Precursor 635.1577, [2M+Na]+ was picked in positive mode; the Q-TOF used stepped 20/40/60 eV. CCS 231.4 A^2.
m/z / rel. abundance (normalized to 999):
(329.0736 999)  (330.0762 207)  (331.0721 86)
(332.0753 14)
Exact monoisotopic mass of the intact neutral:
306.0838
Which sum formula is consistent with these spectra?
C15H15FN2O2S
